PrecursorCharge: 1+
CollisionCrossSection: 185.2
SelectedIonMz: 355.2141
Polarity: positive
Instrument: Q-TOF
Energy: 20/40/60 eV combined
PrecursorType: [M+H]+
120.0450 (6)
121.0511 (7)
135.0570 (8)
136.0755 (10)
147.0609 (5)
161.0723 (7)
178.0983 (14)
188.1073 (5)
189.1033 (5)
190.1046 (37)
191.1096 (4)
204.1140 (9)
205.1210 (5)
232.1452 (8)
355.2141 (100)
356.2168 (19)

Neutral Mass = 354.2056
Precursor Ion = C20H27N4O2+
Fragments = 204.1140 C11H14N3O+; 178.0983 C9H12N3O+; 136.0755 C8H10NO+
Formula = C20H26N4O2
Rdbe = 10
Groups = amide, methoxy, aniline nitrogen, benzene ring, pyridine, pyrrolidine
Smiles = COc1ccccc1N1CCC(CNc2ccc(C(=O)N(C)C)cn2)C1
Name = 6-({[1-(2-methoxyphenyl)pyrrolidin-3-yl]methyl}amino)-N,N-dimethylpyridine-3-carboxamide
